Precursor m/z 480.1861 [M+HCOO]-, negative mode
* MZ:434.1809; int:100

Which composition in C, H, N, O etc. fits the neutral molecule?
C21H24F3N5O2
Top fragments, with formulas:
434.1809 C21H23F3N5O2-
What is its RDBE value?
11
Which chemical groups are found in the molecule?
amide, urea, benzene ring, imidazole, trifluoromethyl
Report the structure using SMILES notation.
Cn1c(CNC(=O)C2CCC2)nc2c1CN(C(=O)Nc1ccc(C(F)(F)F)cc1)CC2
Which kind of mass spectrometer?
Orbitrap ID-X
Collision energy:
NCE 20%
